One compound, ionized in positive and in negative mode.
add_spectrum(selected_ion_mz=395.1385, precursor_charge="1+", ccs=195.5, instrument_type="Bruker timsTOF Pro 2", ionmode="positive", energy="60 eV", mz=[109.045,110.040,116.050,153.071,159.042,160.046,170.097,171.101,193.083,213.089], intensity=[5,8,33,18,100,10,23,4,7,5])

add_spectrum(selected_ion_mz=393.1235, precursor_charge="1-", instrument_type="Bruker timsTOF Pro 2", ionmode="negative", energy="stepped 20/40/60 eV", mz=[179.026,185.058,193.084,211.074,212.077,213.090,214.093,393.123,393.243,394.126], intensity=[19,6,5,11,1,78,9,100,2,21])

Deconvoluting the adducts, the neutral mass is 394.1312 from 395.1385 as [M+H]+; 394.1308 from 393.1235 as [M-H]-.
{"formula": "C20H18F4N2O2", "fragments": "from the [M+H]+ precursor, 213.089 C12H12F3+; 193.083 C12H11F2+; 110.040 C6H5FN+; 109.045 C7H6F+", "smiles": "NC(=O)c1cc(NC(=O)C2(c3cccc(C(F)(F)F)c3)CCCC2)ccc1F", "name": "2-fluoro-5-{1-[3-(trifluoromethyl)phenyl]cyclopentaneamido}benzamide"}
